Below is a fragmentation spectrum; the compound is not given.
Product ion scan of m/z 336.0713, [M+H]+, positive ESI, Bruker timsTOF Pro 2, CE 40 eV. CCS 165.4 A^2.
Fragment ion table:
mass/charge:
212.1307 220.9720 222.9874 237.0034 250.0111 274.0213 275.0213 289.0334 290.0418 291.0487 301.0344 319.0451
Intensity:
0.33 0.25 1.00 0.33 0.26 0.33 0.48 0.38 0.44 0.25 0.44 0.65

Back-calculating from [M+H]+, 336.0713 - 1.0073 yields a neutral mass of 335.0640 Da.
Elemental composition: C15H18BrN3O, +2.1 ppm, RDBE 8.
Working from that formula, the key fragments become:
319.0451 C15H16BrN2O+, loss of ammonia (H3N)
301.0344 C15H14BrN2+, loss of H5NO
290.0418 C14H15BrN2+, loss of CH4NO
289.0334 C14H14BrN2+, loss of CH5NO
222.9874 C9H8BrN2+, loss of C6H11NO
We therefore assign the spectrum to C1CC(CC(N)=O)CN(c2c(Br)cc(C)cc2C#N)C1, a compound of formula C15H18BrN3O.
